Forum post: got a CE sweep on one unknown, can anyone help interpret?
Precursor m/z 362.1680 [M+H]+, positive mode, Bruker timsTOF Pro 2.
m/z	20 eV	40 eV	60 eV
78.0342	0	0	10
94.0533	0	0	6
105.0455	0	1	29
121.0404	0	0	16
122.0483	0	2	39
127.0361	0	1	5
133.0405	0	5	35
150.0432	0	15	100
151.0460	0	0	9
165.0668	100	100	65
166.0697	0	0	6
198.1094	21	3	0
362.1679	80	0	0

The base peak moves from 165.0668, C8H9N2O2+, at the lowest energy to 150.0432, C7H6N2O2+, at the highest.
formula: C19H21F2N3O2
smiles: COc1ccc(NC(=O)N2CCCC(c3cc(F)ccc3F)C2)c(C)n1
